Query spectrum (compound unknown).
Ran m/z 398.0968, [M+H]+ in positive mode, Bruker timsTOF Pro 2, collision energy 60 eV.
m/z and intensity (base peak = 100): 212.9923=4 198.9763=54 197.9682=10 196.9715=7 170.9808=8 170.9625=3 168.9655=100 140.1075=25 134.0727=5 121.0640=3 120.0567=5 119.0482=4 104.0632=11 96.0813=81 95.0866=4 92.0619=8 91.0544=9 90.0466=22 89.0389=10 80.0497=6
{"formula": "C18H24BrNO4", "smiles": "COc1ccc(Br)cc1CCC(=O)N1CCCC(CCC(=O)O)C1"}
